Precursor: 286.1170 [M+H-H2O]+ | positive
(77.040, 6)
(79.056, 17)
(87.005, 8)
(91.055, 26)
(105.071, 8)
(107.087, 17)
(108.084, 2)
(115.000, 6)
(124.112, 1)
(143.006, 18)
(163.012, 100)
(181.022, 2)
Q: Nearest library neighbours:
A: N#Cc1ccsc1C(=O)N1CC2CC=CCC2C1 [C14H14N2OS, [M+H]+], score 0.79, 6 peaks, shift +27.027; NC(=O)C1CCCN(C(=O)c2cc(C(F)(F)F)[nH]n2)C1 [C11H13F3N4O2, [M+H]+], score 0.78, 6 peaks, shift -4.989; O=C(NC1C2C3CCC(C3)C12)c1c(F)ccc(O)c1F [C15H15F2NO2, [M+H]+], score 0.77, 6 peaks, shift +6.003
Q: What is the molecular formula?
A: C13H16F3N3O2
Q: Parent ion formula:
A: C13H15F3N3O+
Q: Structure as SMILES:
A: O=C(NCC1(C2(O)CCC2)CC1)c1cc(C(F)(F)F)n[nH]1
Q: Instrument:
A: Bruker timsTOF Pro 2
Q: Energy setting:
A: 40 eV
Q: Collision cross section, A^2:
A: 161.4
